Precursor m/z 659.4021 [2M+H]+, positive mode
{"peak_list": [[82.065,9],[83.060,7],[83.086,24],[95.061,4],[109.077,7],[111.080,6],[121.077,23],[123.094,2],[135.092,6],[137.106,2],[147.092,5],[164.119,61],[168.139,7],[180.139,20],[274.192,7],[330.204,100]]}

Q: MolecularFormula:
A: C16H23N7O
Q: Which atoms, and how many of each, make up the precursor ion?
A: C32H47N14O2+
Q: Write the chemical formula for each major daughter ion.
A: 330.204 C16H24N7O+; 180.139 C11H18NO+; 168.139 C10H18NO+; 121.077 C7H9N2+; 111.080 C7H11O+; 109.077 C6H9N2+; 83.086 C6H11+; 82.065 C5H8N+
Q: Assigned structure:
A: O=C(CC1CCCC1)N1CCCN(c2ccc3nnnn3n2)CC1
Q: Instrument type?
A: Bruker timsTOF Pro 2
Q: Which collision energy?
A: 60 eV
Q: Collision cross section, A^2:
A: 241.1
